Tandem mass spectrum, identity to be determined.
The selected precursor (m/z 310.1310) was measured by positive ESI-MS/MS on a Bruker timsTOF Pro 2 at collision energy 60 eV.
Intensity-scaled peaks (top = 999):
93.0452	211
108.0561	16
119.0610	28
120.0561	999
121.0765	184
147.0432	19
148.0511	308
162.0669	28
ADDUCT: [M+H]+
FORMULA: C16H15N5O2
SMILES: Cc1oc(-c2cnn(C)c2)nc1C(=O)N1CCc2cnccc21
